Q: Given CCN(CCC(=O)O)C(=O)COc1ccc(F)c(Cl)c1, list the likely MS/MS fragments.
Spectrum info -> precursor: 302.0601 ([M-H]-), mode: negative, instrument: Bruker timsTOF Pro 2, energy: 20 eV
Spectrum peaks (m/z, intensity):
116.0718 3
144.9863 100
172.0338 44
230.0395 17
302.0615 6
